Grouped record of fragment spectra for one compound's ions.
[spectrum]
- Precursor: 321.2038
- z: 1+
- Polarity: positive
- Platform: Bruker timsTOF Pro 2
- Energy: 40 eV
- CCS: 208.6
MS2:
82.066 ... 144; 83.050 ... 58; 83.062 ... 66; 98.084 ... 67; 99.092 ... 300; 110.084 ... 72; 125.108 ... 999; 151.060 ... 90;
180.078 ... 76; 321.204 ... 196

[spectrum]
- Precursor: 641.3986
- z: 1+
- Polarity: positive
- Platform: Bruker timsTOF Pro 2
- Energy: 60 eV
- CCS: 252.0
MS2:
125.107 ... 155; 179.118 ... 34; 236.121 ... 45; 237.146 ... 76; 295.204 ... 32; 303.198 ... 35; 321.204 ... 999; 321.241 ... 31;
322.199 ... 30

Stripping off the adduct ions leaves 320.1965 from 321.2038 as [M+H]+; 320.1957 from 641.3986 as [2M+H]+.
FORMULA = C15H24N6O2
FRAGMENTS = from the [M+H]+ precursor, 180.078 C8H10N3O2+; 125.108 C7H13N2+; 110.084 C6H10N2+; 99.092 C5H11N2+; 82.066 C5H8N+
SMILES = O=C(NCC1CN2CCN1CC2)c1cn(C2CCOCC2)nn1
